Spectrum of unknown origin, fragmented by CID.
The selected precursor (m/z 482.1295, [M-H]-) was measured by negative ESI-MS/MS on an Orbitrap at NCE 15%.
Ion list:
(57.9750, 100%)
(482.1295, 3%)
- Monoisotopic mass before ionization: 483.1377
- What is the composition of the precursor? C23H21FN5O4S-
- Formula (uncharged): C23H22FN5O4S
- What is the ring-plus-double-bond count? 15
- Please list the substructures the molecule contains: amide; methoxy; benzene ring; piperidine; aryl fluoride
- What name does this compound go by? 1-{5-[(4-FLUOROPHENYL)CARBAMOYL]-1,3,4-THIADIAZOLE-2-CARBONYL}-N-(4-METHOXYPHENYL)PIPERIDINE-4-CARBOXAMIDE
- Which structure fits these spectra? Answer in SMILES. COc1ccc(NC(=O)C2CCN(C(=O)c3nnc(C(=O)Nc4ccc(F)cc4)s3)CC2)cc1
